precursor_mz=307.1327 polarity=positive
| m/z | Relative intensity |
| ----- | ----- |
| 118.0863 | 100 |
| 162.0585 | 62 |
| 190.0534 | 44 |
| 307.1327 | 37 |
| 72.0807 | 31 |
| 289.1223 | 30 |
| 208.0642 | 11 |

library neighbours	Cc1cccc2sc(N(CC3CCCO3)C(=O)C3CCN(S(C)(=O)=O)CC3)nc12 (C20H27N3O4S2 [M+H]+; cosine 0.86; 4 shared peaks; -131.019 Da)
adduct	[M+H]+
formula	C12H22N2O5S
fragments	289.1223 C12H21N2O4S+; 190.0534 C7H12NO3S+; 162.0585 C6H12NO2S+; 118.0863 C5H12NO2+; 72.0807 C4H10N+
rdbe	3
groups	carboxylic acid, amide, sulfonamide, piperidine
smiles	CCCN(CC(=O)O)C(=O)C1CCN(S(C)(=O)=O)CC1
instrument	Orbitrap ID-X
collision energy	15% (normalized)
